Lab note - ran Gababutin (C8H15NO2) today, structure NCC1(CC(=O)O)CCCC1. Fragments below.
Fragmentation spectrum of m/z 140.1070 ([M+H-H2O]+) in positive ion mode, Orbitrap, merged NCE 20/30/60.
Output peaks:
mz,intensity,formula
41.039,4,C3H5+
43.018,5,C2H3O+
53.039,7,C4H5+
55.018,31,C3H3O+
55.054,8,C4H7+
56.049,2,C3H6N+
67.054,12,C5H7+
79.054,17,C6H7+
80.049,6,C5H6N+
81.070,30,C6H9+
95.049,6,C6H7O+
95.085,24,C7H11+
96.080,3,C6H10N+
98.096,38,C6H12N+
105.070,6,C8H9+
122.096,17,C8H12N+
123.080,38,C8H11O+
140.107,100,C8H14NO+
